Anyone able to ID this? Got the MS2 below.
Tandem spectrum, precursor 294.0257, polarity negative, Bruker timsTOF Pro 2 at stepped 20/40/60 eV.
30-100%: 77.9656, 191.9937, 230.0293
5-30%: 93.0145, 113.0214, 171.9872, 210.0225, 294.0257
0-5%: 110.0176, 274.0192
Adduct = [M-H]-
Neutral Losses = FH (hydrogen fluoride) to 274.0192
Formula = C10H11F2NO5S
Smiles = Fc1cccc(F)c1S(=O)(=O)NCC(C)(O)C(=O)O
Name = 3-(2,6-difluorobenzenesulfonamido)-2-hydroxy-2-methylpropanoic acid
